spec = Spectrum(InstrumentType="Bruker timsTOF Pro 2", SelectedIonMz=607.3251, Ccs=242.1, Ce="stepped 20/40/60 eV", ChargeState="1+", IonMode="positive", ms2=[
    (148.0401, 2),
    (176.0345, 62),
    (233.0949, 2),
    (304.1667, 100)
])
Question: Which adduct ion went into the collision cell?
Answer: [2M+H]+
Question: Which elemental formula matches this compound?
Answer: C16H21N3O3
Question: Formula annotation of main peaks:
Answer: 304.1667 C16H22N3O3+, 176.0345 C9H6NO3+
Question: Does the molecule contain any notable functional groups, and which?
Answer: amide; lactam; tertiary amine; benzene ring; piperazine
Question: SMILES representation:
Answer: CCC1CN(C)CCN1C(=O)c1cccc2c1OCC(=O)N2
